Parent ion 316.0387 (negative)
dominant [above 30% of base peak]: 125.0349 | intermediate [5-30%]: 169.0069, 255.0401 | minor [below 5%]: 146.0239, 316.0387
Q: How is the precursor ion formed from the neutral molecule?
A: [M-H]-
Q: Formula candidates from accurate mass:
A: C11H9F2N3O6 (+0.1 ppm), C17H7F4NO (-1.3 ppm), C11H15ClF3NO2S (-1.4 ppm), C7H13F5NO5P (+2.6 ppm), C14H11N3O4S (-3.3 ppm); 33 CHNOPSFCl formulas within 5 ppm
Q: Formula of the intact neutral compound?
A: C14H11N3O4S
Q: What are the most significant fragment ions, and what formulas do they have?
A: 169.0069 C6H5N2O2S-; 125.0349 C5H5N2O2-
Q: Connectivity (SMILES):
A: O=C1c2ccccc2C(=O)N1CSCc1cc(=O)[nH]c(=O)[nH]1
Q: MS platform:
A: Orbitrap ID-X
Q: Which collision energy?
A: NCE 20
